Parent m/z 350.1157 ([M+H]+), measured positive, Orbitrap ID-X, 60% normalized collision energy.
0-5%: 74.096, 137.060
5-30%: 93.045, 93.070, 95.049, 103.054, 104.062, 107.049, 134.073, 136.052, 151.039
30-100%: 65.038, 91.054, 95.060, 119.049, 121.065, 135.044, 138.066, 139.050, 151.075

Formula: C16H19N3O4S
Groups: amide, methoxy, benzene ring
Smiles: COc1cc(C(C)NC(=O)c2ccc(C)nn2)ccc1S(C)(=O)=O
